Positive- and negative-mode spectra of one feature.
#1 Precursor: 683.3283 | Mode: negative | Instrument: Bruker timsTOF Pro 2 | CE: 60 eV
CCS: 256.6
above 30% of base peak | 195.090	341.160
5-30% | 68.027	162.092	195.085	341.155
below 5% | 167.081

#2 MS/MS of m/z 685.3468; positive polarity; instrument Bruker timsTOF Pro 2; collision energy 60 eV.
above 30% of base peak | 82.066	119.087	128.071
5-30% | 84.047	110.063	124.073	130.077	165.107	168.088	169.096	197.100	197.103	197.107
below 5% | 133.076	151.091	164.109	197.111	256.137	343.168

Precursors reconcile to 342.1678 from 683.3283 as [2M-H]-; 342.1698 from 685.3468 as [2M+H]+.
Formula: C18H22N4O3
Fragments: from the [2M-H]- precursor, 341.160 C18H21N4O3-; 195.090 C8H11N4O2-; 162.092 C10H12NO-; 68.027 C2H2N3-
Name: (3R,4S)-3-[2-(3-ethylphenyl)acetamido]-4-(1H-1,2,3-triazol-1-yl)cyclopentane-1-carboxylic acid
Smiles: CCc1cccc(CC(=O)NC2CC(C(=O)O)CC2n2ccnn2)c1
